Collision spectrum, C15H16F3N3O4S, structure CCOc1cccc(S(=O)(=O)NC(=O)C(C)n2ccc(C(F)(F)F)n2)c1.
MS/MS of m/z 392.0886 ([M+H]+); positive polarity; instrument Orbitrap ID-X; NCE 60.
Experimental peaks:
65.038; 925 = C5H5+ | 77.038; 166 = C6H5+ | 91.054; 847 = C7H7+ | 92.025; 101 | 95.049; 1000 = C6H7O+
103.054; 140 = C8H7+ | 105.044; 218 = C6H5N2+ | 121.065; 101 = C8H9O+ | 139.075; 779 | 143.041; 843 = C6H5F2N2+
161.052; 199 | 163.047; 443 = C6H6F3N2+
